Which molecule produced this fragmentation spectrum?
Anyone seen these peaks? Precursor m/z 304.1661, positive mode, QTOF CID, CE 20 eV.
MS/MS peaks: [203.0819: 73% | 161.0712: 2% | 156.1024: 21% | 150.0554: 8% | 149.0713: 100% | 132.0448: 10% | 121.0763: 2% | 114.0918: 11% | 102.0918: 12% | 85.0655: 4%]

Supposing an [M+H]+ ion, M works out to 304.1661 - 1.0073 = 303.1588 Da.
Formula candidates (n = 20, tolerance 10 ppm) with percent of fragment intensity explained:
C16H21N3O3 +1.8 ppm, 98%
C10H22N7O2P +5.2 ppm, 63%
C9H18FN9O2 +6.8 ppm, 93%
Preferred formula C16H21N3O3 -- +1.8 ppm, RDBE 8, strongest fragment support.
What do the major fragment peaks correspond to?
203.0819 C11H11N2O2+, loss of C5H11NO
149.0713 C8H9N2O+, loss of C8H13NO2
114.0918 C6H12NO+, loss of C10H10N2O2
102.0918 C5H12NO+, loss of C11H10N2O2
85.0655 C5H9O+, loss of C11H13N3O2
Suggested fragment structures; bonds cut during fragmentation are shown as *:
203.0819 *CCc1nc(COc2ccccc2)no1
114.0918 *CNC(=O)C(C)(C)C
102.0918 *NC(=O)C(C)(C)C
85.0655 *C(=O)C(C)(C)C
Spectrum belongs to 2,2-dimethyl-N-{2-[3-(phenoxymethyl)-1,2,4-oxadiazol-5-yl]ethyl}propanamide (C16H21N3O3); structure given as CC(C)(C)C(=O)NCCc1nc(COc2ccccc2)no1.
